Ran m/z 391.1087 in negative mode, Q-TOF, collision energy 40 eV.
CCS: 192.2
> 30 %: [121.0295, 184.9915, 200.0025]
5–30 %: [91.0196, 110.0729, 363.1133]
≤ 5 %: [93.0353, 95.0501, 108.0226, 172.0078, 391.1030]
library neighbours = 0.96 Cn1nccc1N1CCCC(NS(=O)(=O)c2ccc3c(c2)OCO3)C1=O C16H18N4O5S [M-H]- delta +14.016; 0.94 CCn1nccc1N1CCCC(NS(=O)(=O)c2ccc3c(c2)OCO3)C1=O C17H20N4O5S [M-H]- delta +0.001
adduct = [M-H]-
candidate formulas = C17H20N4O5S (+1.4 ppm), C20H19F3N2OS (-2.7 ppm), C13H19F2N6O4P (-3.5 ppm), C11H21N8O4PS (+4.0 ppm), C16H23F2N2O3PS (+6.3 ppm); 162 CHNOPSFCl formulas within 10 ppm
formula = C17H20N4O5S
fragments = 200.0025 C7H6NO4S-, 184.9915 C7H5O4S-, 121.0295 C7H5O2-
groups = lactam, sulfonamide, benzene ring, pyrazole
smiles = Cc1cc(N2CCCC(NS(=O)(=O)c3ccc4c(c3)OCO4)C2=O)n(C)n1
